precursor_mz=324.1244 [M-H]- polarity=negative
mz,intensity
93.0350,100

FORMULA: C19H19NO4
FRAGMENTS: 93.0350 C6H5O-
SMILES: O=C(O)C1CCCN1C(=O)c1ccc(COc2ccccc2)cc1
NAME: (2R)-1-[4-(phenoxymethyl)benzoyl]pyrrolidine-2-carboxylic acid
INSTRUMENT: Bruker timsTOF Pro 2
COLLISION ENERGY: 60 eV
CCS: 184.0
